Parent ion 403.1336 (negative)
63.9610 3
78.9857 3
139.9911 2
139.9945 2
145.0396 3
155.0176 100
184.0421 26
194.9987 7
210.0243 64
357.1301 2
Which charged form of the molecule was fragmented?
[M+HCOO]-
Identify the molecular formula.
C19H22N2O3S
Formula, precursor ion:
C20H23N2O5S-
Can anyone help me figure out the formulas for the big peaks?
210.0243 C9H8NO3S-; 194.9987 C8H5NO3S-; 155.0176 C7H7O2S-; 63.9610 O2S-
Write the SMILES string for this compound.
CS(=O)(=O)c1ccc(CNC(=O)NC2CC(c3ccccc3)C2)cc1
Which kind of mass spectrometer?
Bruker timsTOF Pro 2
Which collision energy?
40 eV
Collision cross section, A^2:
206.7
